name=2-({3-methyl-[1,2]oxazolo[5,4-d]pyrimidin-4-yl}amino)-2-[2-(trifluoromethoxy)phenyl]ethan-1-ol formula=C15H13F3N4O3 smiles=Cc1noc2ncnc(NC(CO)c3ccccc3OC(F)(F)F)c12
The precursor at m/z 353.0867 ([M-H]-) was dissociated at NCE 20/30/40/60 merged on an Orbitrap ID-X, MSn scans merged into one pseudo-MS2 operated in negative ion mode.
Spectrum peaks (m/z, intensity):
Abundant (>30%): 161.0468 [C7H5N4O-]
Less abundant (5-30%): 41.9984 65.0144 84.9903 [CF3O-] 133.0519 [C6H5N4-] 323.0755 [C14H10F3N4O2-]
Low abundance (<5%): 41.0144 91.0302 92.0254 [C4H2N3-] 118.0411 [C6H4N3-]
